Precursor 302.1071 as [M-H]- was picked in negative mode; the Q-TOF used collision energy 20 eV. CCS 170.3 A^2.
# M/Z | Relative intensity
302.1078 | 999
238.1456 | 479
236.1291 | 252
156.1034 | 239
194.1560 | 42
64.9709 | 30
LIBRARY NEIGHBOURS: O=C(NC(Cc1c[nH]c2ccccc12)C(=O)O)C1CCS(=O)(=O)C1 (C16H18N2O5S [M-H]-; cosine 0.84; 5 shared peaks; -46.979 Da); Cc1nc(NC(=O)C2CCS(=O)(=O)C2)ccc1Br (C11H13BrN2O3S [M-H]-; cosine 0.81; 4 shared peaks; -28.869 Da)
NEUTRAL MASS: 303.1140
FORMULA: C13H21NO5S
NEUTRAL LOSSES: O2S (sulfur dioxide) to 238.1456
GROUPS: carboxylic acid, amide, sulfone, piperidine
SMILES: O=C(O)CCC1CCCCN1C(=O)C1CCS(=O)(=O)C1
